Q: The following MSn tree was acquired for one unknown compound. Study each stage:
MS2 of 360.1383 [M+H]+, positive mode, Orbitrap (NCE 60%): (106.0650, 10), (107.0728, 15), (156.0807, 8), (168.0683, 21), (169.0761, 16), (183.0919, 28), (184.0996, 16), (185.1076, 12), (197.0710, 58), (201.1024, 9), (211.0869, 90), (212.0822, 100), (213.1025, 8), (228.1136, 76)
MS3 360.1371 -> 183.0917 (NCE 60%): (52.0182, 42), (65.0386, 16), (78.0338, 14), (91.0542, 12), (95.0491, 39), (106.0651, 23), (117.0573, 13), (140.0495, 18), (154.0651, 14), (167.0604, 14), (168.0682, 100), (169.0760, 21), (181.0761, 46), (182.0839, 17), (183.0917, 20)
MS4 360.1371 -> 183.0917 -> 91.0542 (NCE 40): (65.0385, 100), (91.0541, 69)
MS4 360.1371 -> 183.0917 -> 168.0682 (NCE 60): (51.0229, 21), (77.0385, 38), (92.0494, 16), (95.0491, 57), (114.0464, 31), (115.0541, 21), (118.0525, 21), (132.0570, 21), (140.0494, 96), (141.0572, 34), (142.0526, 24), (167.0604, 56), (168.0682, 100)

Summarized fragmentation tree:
C18H22N3O3S+ -(C6H11NO3S)-> C12H11N2+ -(C5H4N2)-> C7H7+
C18H22N3O3S+ -(C6H11NO3S)-> C12H11N2+ -(CH3)-> C11H8N2+
Neutral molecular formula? C18H21N3O3S. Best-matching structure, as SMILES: CN(c1ccccc1)c1ccc(C(=O)NC2CCS(=O)(=O)CC2)cn1.
